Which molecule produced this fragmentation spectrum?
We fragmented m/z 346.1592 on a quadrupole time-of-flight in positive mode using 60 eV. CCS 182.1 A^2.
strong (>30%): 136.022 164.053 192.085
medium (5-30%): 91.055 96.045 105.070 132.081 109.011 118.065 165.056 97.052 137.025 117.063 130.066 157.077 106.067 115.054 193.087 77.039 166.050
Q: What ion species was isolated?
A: [M+H]+
Q: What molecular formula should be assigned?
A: C18H23N3O2S
Q: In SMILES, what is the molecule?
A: Cc1cc(CN(C)C(=O)C(c2ccccc2)N2CCSCC2)no1
Q: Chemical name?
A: N-methyl-N-[(5-methyl-1,2-oxazol-3-yl)methyl]-2-phenyl-2-(thiomorpholin-4-yl)acetamide
